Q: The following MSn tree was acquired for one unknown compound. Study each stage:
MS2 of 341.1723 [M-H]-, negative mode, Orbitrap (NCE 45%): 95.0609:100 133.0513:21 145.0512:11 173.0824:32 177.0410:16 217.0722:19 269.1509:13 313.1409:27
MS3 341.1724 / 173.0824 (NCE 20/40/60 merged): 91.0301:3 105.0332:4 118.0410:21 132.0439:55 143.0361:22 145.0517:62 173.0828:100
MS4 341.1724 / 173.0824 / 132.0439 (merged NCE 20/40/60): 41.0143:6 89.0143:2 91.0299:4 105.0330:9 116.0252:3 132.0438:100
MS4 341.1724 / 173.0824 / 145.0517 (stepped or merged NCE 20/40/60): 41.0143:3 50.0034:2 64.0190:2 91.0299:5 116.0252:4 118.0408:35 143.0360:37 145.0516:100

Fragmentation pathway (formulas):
C17H21N6O2-, minus C8H12N2O2 gives C9H9N4-, minus C3H5 gives C6H4N4-
C17H21N6O2-, minus C8H12N2O2 gives C9H9N4-, minus C2H4 gives C7H5N4-
Question: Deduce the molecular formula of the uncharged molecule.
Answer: C17H22N6O2
Question: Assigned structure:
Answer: CCn1c(NCCCn2nc(C)cc2C)nc2cc(C(=O)O)cnc21
